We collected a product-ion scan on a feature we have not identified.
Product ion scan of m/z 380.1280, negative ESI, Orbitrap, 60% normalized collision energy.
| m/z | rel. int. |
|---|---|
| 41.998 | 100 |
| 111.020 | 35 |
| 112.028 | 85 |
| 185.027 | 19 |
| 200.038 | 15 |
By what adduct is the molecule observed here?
[M-H]-
Formula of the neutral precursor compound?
C17H23N3O5S
Which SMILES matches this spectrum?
COCc1ccccc1S(=O)(=O)N1CCC(C2(C)NC(=O)NC2=O)CC1
